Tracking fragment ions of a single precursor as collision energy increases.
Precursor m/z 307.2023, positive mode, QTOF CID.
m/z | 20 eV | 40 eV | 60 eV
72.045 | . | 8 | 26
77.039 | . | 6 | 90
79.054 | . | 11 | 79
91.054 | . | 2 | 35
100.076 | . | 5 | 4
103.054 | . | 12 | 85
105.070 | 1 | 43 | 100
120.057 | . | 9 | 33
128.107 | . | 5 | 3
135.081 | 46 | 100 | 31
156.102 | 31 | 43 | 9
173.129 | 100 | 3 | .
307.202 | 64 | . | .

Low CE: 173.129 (C8H17N2O2+) most intense. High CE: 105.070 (C8H9+) most intense.
Question: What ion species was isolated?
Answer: [M+H]+
Question: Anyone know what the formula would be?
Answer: C17H26N2O3
Question: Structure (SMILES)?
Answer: COc1cccc(C(C)NCC2CCC(C(=O)N(C)C)O2)c1
